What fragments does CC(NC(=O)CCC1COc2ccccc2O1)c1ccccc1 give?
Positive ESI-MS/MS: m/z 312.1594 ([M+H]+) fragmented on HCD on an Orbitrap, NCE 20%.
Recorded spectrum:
98.060(7%)[C5H8NO+] 105.070(100%)[C8H9+] 147.044(6%)[C9H7O2+] 173.060(3%)[C11H9O2+] 191.070(68%)[C11H11O3+] 208.097(34%)[C11H14NO3+] 312.159(15%)[C19H22NO3+]
